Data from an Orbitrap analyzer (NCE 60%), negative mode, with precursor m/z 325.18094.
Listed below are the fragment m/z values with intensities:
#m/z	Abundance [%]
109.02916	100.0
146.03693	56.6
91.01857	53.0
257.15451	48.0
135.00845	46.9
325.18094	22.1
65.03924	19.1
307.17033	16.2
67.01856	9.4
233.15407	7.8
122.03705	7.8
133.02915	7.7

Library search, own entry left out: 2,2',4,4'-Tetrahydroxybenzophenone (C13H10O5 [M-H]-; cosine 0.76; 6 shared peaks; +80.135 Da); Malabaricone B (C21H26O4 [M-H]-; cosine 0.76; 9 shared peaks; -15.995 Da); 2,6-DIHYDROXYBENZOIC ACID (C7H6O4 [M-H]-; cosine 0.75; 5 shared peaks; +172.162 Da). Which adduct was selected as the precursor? [M-H]-. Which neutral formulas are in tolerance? C21H26O3 (+0.1 ppm), C14H26N6OS (-2.0 ppm), C14H32ClN2O2P (-2.4 ppm), C15H27N4O2P (+3.2 ppm), C16H26F4O2 (+4.1 ppm); 15 CHNOPSFCl formulas within 5 ppm. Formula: C21H26O3. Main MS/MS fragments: 146.03693 C9H6O2-, 109.02916 C6H5O2-, 91.01857 C6H3O-. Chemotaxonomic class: Organic oxygen compounds / Organooxygen compounds. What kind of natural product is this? Polyketides; Aromatic polyketides. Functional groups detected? ketone; phenol; benzene ring; long alkyl chain. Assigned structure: C(CCCCCCCc1ccccc1)C(=O)c1c(O)cccc1O. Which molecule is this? Malabaricone a. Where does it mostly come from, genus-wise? Myristica.
